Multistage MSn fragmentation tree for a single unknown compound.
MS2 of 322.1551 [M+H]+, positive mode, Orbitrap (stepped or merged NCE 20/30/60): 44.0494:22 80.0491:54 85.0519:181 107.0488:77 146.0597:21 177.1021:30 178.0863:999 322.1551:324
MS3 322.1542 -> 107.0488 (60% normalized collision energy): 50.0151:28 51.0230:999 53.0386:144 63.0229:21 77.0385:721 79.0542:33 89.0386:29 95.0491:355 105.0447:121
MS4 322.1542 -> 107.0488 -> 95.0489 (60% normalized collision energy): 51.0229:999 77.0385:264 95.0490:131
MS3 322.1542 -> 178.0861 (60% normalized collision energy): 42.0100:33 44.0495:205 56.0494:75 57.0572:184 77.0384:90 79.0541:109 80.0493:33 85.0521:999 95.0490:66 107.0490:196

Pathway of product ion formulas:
C19H20N3O2+ -(C12H13N3O)-> C7H7O+ -(C)-> C6H7O+
C19H20N3O2+ -(C9H8N2)-> C10H12NO2+
Formula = C19H19N3O2
Smiles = O(CC(=O)NCCn1cc(-c2ccccc2)cn1)c1ccccc1
